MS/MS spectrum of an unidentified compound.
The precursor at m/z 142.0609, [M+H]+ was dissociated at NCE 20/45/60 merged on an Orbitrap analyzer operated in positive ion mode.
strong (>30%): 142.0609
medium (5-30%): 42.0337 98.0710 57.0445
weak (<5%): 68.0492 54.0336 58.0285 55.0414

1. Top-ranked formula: C5H7N3O2
2. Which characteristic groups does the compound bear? carboxylic acid
3. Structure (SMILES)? Cc1nnn(C)c1C(=O)O
